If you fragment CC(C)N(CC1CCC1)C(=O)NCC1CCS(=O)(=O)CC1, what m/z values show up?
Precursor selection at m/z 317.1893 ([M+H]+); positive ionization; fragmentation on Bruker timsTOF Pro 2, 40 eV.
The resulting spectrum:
67.055 35 C5H7+
69.070 725 C5H9+
79.054 109 C6H7+
81.070 673 C6H9+
83.086 40 C6H11+
86.060 98 C4H8NO+
86.096 43 C5H12N+
128.144 250 C8H18N+
147.048 999 C6H11O2S+
149.044 48
164.075 191 C6H14NO2S+
CCS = 176.6
